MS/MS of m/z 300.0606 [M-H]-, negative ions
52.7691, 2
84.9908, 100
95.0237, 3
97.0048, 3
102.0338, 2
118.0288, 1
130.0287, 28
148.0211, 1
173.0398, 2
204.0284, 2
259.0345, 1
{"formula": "C12H10F3N3O3", "fragments": "130.0287 C8H4NO-; 95.0237 C4H3N2O-; 84.9908 CF3O-", "groups": "amide; benzene ring; trifluoromethyl", "smiles": "Cc1noc(CNC(=O)c2cccc(OC(F)(F)F)c2)n1", "instrument": "Bruker timsTOF Pro 2", "collision_energy": "40 eV", "ccs": "165.7"}
